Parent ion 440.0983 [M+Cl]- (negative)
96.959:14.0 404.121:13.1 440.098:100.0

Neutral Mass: 405.1300
Formula: C20H18F3N3O3
Precursor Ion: C20H18ClF3N3O3-
Smiles: O=C(Cn1c(C(F)(F)F)nc2ccccc21)NCc1ccc2c(c1)OCCCO2
Name: N-[(3,4-DIHYDRO-2H-1,5-BENZODIOXEPIN-7-YL)METHYL]-2-[2-(TRIFLUOROMETHYL)-1H-1,3-BENZODIAZOL-1-YL]ACETAMIDE
Instrument: Orbitrap ID-X
Collision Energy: NCE 15
